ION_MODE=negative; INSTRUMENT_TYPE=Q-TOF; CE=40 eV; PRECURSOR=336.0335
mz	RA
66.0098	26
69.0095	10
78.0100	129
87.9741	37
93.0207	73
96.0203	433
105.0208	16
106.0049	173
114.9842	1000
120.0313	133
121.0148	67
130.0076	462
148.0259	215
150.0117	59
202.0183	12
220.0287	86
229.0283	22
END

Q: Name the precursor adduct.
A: [M-H]-
Q: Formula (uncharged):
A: C13H12ClN5O2S
Q: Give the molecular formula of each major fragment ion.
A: 148.0259 C5H2N5O-, 130.0076 C3H4N3OS-, 120.0313 C4H2N5-
Q: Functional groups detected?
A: benzene ring, aryl chloride
Q: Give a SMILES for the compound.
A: CS(=O)c1nncn1Cc1nc(Cc2cccc(Cl)c2)no1
